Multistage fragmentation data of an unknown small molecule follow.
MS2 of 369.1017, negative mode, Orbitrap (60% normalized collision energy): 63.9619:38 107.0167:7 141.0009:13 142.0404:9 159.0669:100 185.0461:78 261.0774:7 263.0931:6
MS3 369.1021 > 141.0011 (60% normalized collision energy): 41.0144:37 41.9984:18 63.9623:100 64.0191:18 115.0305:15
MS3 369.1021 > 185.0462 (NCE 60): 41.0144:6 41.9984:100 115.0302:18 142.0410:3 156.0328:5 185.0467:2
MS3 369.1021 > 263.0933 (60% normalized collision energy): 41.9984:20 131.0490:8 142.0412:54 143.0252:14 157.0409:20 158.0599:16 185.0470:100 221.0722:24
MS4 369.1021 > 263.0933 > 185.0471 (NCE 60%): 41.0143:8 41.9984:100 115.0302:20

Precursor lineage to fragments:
C18H17N4O3S- -(C12H12N4O)-> C6H5O2S-
C18H17N4O3S- -(C9H12O2S)-> C9H5N4O-
C18H17N4O3S- -(C3H6O2S)-> C15H11N4O- -(C6H6)-> C9H5N4O-
Identify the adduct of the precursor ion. [M-H]-
Which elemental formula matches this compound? C18H18N4O3S
What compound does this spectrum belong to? 2-(propane-2-sulfonyl)-N-[3-(4H-1,2,4-triazol-3-yl)phenyl]benzamide
In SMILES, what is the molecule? CC(C)S(=O)(=O)c1ccccc1C(=O)Nc1cccc(-c2ncn[nH]2)c1
